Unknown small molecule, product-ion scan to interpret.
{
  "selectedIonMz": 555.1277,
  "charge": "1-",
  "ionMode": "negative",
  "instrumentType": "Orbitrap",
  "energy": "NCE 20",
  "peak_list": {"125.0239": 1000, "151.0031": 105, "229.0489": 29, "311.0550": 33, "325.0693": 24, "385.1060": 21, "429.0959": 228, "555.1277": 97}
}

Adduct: [M-H]-
Precursor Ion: C31H23O10-
Formula: C31H24O10
Smiles: COc1ccc(C2Oc3cc(O)cc(O)c3C(=O)C2C2C(=O)c3c(O)cc(O)cc3OC2c2ccc(O)cc2)cc1
Name: Sikokianin C
Main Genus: Wikstroemia
